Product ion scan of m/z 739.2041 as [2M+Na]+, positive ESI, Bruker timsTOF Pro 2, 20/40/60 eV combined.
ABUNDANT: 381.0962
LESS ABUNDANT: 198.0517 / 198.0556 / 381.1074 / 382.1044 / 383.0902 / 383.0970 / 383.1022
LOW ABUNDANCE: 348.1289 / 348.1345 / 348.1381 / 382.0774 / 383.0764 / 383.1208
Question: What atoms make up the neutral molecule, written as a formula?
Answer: C19H19ClN2O3
